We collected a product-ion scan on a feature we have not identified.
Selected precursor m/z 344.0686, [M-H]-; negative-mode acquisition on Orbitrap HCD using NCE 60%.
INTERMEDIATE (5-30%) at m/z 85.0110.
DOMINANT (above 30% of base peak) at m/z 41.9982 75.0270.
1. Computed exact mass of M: 345.0759
2. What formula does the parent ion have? C14H13F3N3O2S-
3. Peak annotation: 75.0270 C3H7S-, 41.9982 CNO-
4. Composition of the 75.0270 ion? C3H7S-
5. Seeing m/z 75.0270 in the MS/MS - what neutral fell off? C11H6F3N3O2
6. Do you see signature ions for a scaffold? 41.9982 = cyanate
7. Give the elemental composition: C14H14F3N3O2S
8. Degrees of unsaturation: 8
9. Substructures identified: amide; thioether; benzene ring; trifluoromethyl
10. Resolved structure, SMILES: CCCSc1nnc(CNC(=O)c2cccc(C(F)(F)F)c2)o1
